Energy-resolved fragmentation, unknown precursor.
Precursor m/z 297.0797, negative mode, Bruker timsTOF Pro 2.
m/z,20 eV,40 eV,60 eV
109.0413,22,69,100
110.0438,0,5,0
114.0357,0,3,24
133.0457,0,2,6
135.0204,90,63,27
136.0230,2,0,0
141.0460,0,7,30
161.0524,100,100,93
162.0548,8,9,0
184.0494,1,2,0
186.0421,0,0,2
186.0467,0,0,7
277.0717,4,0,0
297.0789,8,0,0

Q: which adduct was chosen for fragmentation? [M-H]-. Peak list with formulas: 161.0524 C9H6FN2-; 141.0460 C9H5N2-; 135.0204 C6H3N2O2-. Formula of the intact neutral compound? C15H11FN4O2. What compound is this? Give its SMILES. N(C(=O)c1c[nH]nc1-c1ccccc1F)c1ncccc1O.
